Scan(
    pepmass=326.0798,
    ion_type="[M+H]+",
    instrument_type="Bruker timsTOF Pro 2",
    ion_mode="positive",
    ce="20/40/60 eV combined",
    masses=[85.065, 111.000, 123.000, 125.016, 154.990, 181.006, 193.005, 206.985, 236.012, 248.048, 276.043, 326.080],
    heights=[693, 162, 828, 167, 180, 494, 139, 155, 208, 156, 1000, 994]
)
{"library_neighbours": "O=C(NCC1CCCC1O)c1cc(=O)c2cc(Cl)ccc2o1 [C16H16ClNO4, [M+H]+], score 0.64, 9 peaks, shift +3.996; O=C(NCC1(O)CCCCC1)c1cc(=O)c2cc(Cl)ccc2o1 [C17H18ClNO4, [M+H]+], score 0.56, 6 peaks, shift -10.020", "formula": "C15H16ClNO5", "fragments": "276.043 C14H11ClNO3+; 248.048 C13H11ClNO2+; 236.012 C11H7ClNO3+; 206.985 C10H4ClO3+; 181.006 C9H6ClO2+; 125.016 C7H6Cl+; 85.065 C5H9O+", "diagnostic_ions": "125.016 = chlorobenzyl", "smiles": "COCC(C)(O)CNC(=O)c1cc(=O)c2cc(Cl)ccc2o1", "name": "6-chloro-N-(2-hydroxy-3-methoxy-2-methylpropyl)-4-oxo-4H-chromene-2-carboxamide"}
